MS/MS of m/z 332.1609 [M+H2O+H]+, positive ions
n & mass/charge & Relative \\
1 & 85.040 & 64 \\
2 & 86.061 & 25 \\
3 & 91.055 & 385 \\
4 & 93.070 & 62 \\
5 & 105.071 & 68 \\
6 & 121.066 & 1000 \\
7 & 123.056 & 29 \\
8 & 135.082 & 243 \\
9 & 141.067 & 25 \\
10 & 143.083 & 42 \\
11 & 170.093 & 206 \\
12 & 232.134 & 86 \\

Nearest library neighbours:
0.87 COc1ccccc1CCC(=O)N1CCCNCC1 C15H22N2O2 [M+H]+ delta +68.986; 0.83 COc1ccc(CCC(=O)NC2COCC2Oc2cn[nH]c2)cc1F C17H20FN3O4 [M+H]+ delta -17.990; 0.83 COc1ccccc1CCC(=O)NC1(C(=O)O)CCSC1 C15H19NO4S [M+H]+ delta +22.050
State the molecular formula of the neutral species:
C17H19N3O3
What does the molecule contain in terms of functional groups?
carboxylic acid, amide, benzene ring, pyrrolidine, pyrazole
Suggested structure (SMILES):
CCn1cc(C(=O)N2CCC(C(=O)O)(c3ccccc3)C2)cn1
Instrument:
Bruker timsTOF Pro 2
Which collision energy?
40 eV
Collision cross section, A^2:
175.0
